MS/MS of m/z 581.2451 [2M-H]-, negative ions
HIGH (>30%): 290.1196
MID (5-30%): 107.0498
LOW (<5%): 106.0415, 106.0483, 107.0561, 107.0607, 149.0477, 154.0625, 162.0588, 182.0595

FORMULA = C19H17NO2
FRAGMENTS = 290.1196 C19H16NO2-, 107.0498 C7H7O-
SMILES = Cc1ccc(C(=O)NCc2ccc3ccccc3c2)cc1O
INSTRUMENT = Bruker timsTOF Pro 2
COLLISION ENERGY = 60 eV
CCS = 230.3
